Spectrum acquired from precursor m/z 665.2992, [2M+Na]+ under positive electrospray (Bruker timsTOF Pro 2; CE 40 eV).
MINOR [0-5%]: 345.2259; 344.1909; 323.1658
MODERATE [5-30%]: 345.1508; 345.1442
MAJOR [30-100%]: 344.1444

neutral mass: 321.1552
formula: C15H22F3NO3
precursor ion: C30H44F6N2NaO6+
